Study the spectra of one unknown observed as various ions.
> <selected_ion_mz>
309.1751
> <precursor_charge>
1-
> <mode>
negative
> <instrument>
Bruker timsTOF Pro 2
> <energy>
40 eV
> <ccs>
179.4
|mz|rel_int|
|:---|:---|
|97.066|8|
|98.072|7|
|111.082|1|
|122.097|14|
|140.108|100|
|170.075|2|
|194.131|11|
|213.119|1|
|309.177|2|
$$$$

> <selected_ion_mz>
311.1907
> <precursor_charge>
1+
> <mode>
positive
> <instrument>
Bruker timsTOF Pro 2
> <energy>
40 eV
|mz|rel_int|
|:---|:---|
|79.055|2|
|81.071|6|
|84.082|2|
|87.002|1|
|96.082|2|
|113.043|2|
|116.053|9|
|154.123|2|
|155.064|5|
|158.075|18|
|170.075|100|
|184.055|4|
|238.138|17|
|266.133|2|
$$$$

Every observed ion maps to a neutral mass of 310.1824 from 309.1751 as [M-H]-, 310.1834 from 311.1907 as [M+H]+.
FORMULA: C15H26N4OS
FRAGMENTS: from the [M+H]+ precursor, 238.138 C12H20N3S+, 170.075 C7H12N3S+, 158.075 C6H12N3S+, 155.064 C7H11N2S+, 81.071 C6H9+
SMILES: CN(C)C(=O)C1(CNc2nc(C(C)(C)C)ns2)CCCC1
